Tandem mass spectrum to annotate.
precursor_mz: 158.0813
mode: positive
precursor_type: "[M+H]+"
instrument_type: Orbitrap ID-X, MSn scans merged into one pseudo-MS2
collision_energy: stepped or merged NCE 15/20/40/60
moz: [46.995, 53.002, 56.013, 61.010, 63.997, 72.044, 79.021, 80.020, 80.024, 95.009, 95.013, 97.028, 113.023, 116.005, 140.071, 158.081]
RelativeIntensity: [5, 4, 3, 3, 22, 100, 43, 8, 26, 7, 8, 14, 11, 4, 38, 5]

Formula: C7H11NO3
Smiles: CN(C)C(=O)C1(C(=O)O)CC1
